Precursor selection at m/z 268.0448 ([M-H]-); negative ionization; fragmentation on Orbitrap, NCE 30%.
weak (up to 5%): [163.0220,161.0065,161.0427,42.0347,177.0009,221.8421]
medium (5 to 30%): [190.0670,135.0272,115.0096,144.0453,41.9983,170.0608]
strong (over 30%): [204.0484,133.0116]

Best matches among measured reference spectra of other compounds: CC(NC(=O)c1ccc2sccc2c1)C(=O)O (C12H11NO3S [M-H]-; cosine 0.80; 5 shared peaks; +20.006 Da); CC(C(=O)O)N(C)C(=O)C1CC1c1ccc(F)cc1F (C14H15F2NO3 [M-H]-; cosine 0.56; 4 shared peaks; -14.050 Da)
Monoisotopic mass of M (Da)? 269.0522
Which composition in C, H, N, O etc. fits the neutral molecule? C12H12FNO3S
Interpreted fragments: 204.0484 C11H10NOS-; 190.0670 C11H9FNO-; 135.0272 C8H7S-; 133.0116 C8H5S-; 115.0096 C4H5NOS-
Write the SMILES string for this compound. O=C(O)C1CSC(Cc2ccccc2F)C(=O)N1
